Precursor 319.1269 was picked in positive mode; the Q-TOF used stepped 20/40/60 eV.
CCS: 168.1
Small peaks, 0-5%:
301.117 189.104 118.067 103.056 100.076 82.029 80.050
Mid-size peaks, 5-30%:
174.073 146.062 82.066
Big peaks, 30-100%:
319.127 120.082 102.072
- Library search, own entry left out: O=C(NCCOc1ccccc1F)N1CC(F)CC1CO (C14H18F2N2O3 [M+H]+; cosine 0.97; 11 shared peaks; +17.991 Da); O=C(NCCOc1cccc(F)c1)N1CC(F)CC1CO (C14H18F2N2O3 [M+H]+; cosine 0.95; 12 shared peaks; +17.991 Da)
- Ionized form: [M+H]+
- Candidate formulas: C15H21F2O3P (0.0 ppm), C9H23N2O8P (+1.3 ppm), C14H17F3N2O3 (+1.6 ppm), C9H21ClF2N6S (-2.8 ppm), C12H22N4O2S2 (+3.8 ppm); 56 CHNOPSFCl formulas within 10 ppm
- What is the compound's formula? C14H17F3N2O3
- Note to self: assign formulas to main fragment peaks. 174.073 C8H10F2NO+, 146.062 C6H9FNO2+, 120.082 C5H11FNO+, 102.072 C5H9FN+, 100.076 C5H10NO+, 82.066 C5H8N+, 80.050 C5H6N+
- Name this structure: N-[2-(2,4-difluorophenoxy)ethyl]-4-fluoro-2-(hydroxymethyl)pyrrolidine-1-carboxamide
- Any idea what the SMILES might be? O=C(NCCOc1ccc(F)cc1F)N1CC(F)CC1CO
